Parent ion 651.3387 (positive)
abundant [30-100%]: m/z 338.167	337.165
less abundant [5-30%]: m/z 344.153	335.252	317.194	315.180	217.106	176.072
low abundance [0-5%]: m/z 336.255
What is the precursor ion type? [2M+Na]+
Top-ranked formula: C17H22N4O2
Identify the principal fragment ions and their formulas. 217.106 C9H14N4NaO+
Best-matching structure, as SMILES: COCCn1cc(NC(=O)NCC2(c3ccccc3)CC2)cn1
MS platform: Bruker timsTOF Pro 2
CE: 40 eV
CCS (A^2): 247.0
